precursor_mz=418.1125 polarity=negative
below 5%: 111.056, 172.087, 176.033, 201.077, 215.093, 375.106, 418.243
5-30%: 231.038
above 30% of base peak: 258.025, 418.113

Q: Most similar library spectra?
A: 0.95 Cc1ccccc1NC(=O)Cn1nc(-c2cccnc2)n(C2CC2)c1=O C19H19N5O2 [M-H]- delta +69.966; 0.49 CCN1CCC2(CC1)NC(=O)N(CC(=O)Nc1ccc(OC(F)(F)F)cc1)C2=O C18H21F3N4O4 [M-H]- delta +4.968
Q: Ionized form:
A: [M-H]-
Q: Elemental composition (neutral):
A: C19H16F3N5O3
Q: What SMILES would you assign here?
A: c1(-c2nn(CC(=O)Nc3ccc(OC(F)(F)F)cc3)c(=O)n2C2CC2)cccnc1
Q: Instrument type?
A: Orbitrap ID-X
Q: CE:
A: NCE 20
